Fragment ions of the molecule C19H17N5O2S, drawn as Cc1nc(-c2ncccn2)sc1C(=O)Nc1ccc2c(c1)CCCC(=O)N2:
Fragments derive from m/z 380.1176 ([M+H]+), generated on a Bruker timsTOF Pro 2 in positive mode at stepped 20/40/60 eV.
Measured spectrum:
70.9963(2%)|73.0113(3%)|106.0407(5%)|134.0712(3%)|137.0173(4%)|168.0823(3%)|176.0286(13%)|178.0439(40%)|204.0235(68%)|380.1178(100%)
